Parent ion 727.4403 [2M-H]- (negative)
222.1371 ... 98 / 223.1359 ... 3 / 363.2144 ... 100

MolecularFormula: C17H28N6O3
Annotated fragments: 363.2144 C17H27N6O3-; 222.1371 C10H16N5O-
Proposed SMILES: C1CCCOC1CNC(=O)N1CCC(N(C)Cc2cc(=O)[nH]c(N)n2)C1
Instrument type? Bruker timsTOF Pro 2
Which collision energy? 40 eV
Collision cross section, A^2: 265.2
